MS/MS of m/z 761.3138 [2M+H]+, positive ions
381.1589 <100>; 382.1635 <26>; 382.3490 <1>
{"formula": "C17H24N4O4S", "fragments": "381.1589 C17H25N4O4S+", "instrument": "Bruker timsTOF Pro 2", "collision_energy": "20 eV", "ccs": "255.5"}
